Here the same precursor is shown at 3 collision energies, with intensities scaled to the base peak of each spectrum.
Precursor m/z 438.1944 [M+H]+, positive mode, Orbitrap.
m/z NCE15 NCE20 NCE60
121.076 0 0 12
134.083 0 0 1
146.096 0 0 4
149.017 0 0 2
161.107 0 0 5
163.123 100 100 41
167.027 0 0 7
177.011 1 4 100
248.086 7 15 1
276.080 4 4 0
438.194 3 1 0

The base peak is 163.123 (C10H15N2+) when the collision energy is low and 177.011 (C8H5N2OS+) when it is high.
{"fragments": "248.086 C12H14N3OS+; 177.011 C8H5N2OS+; 163.123 C10H15N2+; 121.076 C7H9N2+", "formula": "C23H27N5O2S", "smiles": "CCCC(NC(=O)c1cnc2snc(C)c2c1)C(=O)Nc1cccc(N2CCCC2)c1"}
